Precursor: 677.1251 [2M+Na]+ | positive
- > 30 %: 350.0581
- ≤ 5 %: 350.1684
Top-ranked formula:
C16H13N3O3S
Give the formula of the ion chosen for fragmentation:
C32H26N6NaO6S2+
Compute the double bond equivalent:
12
Which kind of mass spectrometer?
Bruker timsTOF Pro 2
Energy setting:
40 eV
Collision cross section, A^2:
258.7
